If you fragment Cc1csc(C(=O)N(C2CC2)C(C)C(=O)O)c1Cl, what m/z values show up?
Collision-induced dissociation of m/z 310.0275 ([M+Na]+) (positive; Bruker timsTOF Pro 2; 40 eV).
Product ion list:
|m/z|intensity|
|:---|:---|
|84.0816|100|
|187.0411|74|
|158.9680|45|
|187.0352|45|
|94.0615|43|
|130.0160|43|
|184.0320|36|
|182.0399|33|
|158.0381|32|
|214.0575|26|
|145.0298|14|
|212.0700|13|
|124.0502|11|
CCS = 231.4
